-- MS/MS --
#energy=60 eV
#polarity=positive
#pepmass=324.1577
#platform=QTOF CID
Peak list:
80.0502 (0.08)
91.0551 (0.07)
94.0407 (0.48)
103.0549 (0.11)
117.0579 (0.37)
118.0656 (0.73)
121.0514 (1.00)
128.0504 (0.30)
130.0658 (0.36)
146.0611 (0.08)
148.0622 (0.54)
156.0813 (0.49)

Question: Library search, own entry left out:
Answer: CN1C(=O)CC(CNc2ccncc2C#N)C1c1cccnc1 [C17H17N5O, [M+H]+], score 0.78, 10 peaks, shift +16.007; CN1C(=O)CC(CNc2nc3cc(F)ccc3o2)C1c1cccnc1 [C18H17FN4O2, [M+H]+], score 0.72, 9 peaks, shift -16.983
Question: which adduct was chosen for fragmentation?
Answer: [M+H]+
Question: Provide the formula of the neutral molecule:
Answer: C16H17N7O
Question: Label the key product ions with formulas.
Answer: 148.0622 C6H6N5+; 146.0611 C9H8NO+; 130.0658 C9H8N+; 128.0504 C9H6N+; 121.0514 C5H5N4+; 118.0656 C8H8N+; 117.0579 C8H7N+; 103.0549 C8H7+
Question: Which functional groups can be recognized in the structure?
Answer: lactam, pyridine
Question: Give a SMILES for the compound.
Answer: CN1C(=O)CC(CNc2nccn3cnnc23)C1c1cccnc1
Question: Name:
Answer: (4S,5R)-1-methyl-5-(pyridin-3-yl)-4-[({[1,2,4]triazolo[4,3-a]pyrazin-8-yl}amino)methyl]pyrrolidin-2-one
